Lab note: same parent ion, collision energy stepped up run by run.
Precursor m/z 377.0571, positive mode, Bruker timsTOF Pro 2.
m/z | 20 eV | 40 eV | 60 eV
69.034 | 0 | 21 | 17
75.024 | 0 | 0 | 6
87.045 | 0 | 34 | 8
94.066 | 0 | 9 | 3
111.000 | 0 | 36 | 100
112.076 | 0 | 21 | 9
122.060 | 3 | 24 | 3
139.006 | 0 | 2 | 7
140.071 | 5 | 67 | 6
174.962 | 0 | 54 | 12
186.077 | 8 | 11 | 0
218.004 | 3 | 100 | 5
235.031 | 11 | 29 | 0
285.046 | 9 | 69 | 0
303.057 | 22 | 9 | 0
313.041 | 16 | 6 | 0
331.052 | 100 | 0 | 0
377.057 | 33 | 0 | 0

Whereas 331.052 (C13H16ClN2O4S+) is the most intense fragment under gentle conditions, 111.000 (C6H4Cl+) prevails under harsh ones.
ADDUCT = [M+H]+
FORMULA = C14H17ClN2O6S
SMILES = Clc1cccc(S(=O)(=O)NCCNC(=O)C2CCC(C(=O)O)O2)c1
